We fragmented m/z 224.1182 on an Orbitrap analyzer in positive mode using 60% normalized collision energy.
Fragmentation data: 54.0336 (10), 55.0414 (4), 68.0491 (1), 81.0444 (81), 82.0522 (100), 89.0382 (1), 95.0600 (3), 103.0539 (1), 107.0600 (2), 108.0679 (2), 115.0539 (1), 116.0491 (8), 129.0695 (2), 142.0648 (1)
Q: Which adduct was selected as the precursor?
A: [M+H]+
Q: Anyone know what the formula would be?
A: C14H13N3
Q: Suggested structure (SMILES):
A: N#Cc1ccc(C2CCCc3cncn32)cc1
Q: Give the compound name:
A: Fadrozole
